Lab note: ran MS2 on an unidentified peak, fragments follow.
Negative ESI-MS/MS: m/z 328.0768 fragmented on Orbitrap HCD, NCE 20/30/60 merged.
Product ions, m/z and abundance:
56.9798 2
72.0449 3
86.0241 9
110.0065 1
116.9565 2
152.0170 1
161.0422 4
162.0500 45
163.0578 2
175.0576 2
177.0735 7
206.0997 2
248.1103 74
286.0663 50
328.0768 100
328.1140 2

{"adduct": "[M-H]-", "precursor_ion": "C15H19ClNO3S-", "fragments": "286.0663 C13H17ClNO2S-, 248.1103 C14H18NOS-, 162.0500 C10H10S-", "formula": "C15H20ClNO3S", "groups": "carboxylic acid; amide; thiophene; aryl chloride", "smiles": "CC(=O)N(CC(=O)O)CC1(c2ccc(Cl)s2)CCCCC1"}
